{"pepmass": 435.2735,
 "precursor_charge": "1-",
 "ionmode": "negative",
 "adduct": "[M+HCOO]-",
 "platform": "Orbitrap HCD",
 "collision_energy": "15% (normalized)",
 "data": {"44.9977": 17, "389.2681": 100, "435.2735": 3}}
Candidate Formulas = C20H34N6O2 (+2.5 ppm), C24H38O4 (-4.4 ppm), C25H36F2O (+4.8 ppm); 11 CHNOPSFCl formulas within 5 ppm
Formula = C24H38O4
Fragments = 389.2681 C24H37O4-; 44.9977 CHO2-
Class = Steroids and steroid derivatives / Bile acids, alcohols and derivatives
Smiles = CC12CCC(O)CC1CCC1C2CC(=O)C2(C)C(C(C)CCC(=O)O)CCC12
Name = 12-Ketolithocholic acid
